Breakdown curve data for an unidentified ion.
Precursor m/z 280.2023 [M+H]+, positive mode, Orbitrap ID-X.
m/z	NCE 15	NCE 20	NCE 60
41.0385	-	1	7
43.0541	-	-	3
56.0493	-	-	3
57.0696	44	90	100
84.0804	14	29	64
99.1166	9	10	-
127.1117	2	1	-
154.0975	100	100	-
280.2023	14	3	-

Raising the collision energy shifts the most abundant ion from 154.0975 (C7H12N3O+) to 57.0696 (C4H9+).
MS2 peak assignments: 154.0975 C7H12N3O+; 84.0804 C5H10N+; 57.0696 C4H9+. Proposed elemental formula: C15H25N3O2. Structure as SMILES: C1(c2ncon2)CCCCN1C(=O)C(CCC)C(C)C.
